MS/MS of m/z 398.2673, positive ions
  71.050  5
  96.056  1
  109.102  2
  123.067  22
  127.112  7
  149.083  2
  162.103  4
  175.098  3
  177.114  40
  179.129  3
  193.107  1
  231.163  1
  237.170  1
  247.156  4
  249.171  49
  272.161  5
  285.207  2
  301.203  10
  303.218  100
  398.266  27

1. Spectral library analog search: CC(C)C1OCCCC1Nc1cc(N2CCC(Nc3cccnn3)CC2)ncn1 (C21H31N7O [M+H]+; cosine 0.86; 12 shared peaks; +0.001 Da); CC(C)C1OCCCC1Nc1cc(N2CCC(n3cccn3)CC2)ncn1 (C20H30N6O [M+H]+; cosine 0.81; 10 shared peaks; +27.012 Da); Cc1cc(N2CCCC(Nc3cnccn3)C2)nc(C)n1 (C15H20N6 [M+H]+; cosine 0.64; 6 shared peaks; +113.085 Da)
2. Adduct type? [M+H]+
3. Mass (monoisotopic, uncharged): 397.2590
4. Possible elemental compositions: C21H31N7O (+2.6 ppm), C15H36ClN7O3 (+8.1 ppm), C13H32FN9O4 (+9.8 ppm); 36 CHNOPSFCl formulas within 10 ppm
5. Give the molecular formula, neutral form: C21H31N7O
6. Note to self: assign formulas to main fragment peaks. 303.218 C17H27N4O+, 301.203 C17H25N4O+, 249.171 C13H21N4O+, 177.114 C9H13N4+, 123.067 C5H7N4+
7. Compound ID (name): N-[2-(propan-2-yl)oxan-3-yl]-2-{4-[(pyridazin-3-yl)amino]piperidin-1-yl}pyrimidin-4-amine
8. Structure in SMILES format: CC(C)C1OCCCC1Nc1ccnc(N2CCC(Nc3cccnn3)CC2)n1
9. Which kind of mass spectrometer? Bruker timsTOF Pro 2
10. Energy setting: 40 eV
11. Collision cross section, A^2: 197.9
